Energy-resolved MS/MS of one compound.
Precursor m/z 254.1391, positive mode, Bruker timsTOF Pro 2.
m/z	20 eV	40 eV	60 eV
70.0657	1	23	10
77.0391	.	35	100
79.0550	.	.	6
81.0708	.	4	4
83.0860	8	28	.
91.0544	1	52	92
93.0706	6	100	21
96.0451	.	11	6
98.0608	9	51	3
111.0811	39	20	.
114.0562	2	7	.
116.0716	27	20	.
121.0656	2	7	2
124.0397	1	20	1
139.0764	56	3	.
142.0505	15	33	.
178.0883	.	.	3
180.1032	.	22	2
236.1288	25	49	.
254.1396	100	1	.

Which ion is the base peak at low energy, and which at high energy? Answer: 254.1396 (C13H20NO4+) and 77.0391 (C6H5+), respectively.
1. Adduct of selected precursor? [M+H]+
2. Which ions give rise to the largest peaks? 236.1288 C13H18NO3+, 180.1032 C10H14NO2+, 142.0505 C6H8NO3+, 139.0764 C8H11O2+, 124.0397 C6H6NO2+, 116.0716 C5H10NO2+, 111.0811 C7H11O+, 98.0608 C5H8NO+
3. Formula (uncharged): C13H19NO4
4. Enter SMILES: O=C(O)C1CCN(C(=O)C23CCCC2OCC3)C1
